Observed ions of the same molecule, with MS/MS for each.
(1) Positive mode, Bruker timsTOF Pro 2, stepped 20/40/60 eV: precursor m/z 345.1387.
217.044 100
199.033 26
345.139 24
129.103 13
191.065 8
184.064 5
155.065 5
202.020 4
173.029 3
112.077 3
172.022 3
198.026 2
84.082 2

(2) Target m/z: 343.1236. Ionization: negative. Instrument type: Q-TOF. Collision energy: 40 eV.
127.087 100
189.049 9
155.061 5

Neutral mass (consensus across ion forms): 344.1314 from 345.1387 as [M+H]+, 344.1309 from 343.1236 as [M-H]-
Candidate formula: C17H20N4O2S. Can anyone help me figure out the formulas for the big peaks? from the [M+H]+ precursor, 217.044 C11H9N2OS+, 199.033 C11H7N2S+, 191.065 C10H11N2S+, 184.064 C11H8N2O+, 129.103 C6H13N2O+. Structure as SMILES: N1(C(=O)Nc2cccnc2-c2ccc(C)s2)CCCC(C(N)=O)C1.
